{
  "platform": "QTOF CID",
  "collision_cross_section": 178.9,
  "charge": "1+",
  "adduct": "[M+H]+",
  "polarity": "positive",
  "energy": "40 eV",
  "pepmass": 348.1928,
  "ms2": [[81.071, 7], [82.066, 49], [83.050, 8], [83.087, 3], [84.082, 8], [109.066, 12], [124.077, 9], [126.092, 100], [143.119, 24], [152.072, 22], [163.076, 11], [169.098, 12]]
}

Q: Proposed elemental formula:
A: C18H25N3O4
Q: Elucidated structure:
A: NC(=O)CC1CCN(C(=O)NCCc2ccc3c(c2)OCCO3)CC1
